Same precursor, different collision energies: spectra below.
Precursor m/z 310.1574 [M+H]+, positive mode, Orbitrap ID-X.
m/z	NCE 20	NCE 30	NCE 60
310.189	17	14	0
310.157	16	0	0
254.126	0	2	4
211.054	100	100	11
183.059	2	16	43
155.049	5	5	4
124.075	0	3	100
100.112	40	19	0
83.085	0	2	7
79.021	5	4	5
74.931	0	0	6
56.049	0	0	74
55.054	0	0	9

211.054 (C9H11N2O2S+) dominates at low energy and 124.075 (C7H10NO+) at high energy.
FORMULA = C15H23N3O2S
SMILES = CCc1c(C)[nH]c(SCC(=O)NC2CCCCC2)nc1=O
